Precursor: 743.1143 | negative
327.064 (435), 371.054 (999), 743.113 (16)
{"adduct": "[2M-H]-", "neutral_mass": "372.0614", "formula": "C15H17FN2O4S2", "precursor_ion": "C30H33F2N4O8S4-", "instrument": "Bruker timsTOF Pro 2", "collision_energy": "20 eV", "ccs": "258.0"}
